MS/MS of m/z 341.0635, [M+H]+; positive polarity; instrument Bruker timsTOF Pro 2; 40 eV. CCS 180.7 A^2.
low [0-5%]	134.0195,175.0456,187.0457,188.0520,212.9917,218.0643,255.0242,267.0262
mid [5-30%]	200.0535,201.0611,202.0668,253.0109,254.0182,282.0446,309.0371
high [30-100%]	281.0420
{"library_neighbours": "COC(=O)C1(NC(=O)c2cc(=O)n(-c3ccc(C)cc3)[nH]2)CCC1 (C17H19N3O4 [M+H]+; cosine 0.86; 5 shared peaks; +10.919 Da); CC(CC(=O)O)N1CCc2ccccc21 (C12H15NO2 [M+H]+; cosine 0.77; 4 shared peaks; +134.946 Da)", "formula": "C14H16N2O4S2", "fragments": "309.0371 C13H13N2O3S2+; 281.0420 C12H13N2O2S2+; 254.0182 C10H10N2O2S2+; 253.0109 C10H9N2O2S2+; 200.0535 C12H10NS+", "neutral_losses": "CH4O (methanol) to 309.0371", "smiles": "COC(=O)CCCc1nc(-c2ccc(S(N)(=O)=O)cc2)cs1"}
